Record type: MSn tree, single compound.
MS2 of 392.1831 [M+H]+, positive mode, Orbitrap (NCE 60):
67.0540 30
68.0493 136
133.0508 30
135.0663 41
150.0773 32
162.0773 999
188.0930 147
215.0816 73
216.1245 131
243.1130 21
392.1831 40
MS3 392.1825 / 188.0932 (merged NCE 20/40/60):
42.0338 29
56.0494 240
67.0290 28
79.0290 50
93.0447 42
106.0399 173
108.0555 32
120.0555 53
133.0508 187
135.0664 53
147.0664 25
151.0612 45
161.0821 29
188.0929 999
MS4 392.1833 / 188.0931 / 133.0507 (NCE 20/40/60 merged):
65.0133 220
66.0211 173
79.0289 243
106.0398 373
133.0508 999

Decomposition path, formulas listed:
C20H22N7O2+, minus C11H12N2O2 gives C9H10N5+, minus C3H5N gives C6H5N4+
Formula: C20H21N7O2. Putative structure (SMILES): c12c(N3CCC(N4CC(=O)N(c5ccccc5)C4=O)CC3)ncnc1ncn2C. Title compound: 1-[1-(7-methyl-7H-purin-6-yl)piperidin-4-yl]-3-phenylimidazolidine-2,4-dione.
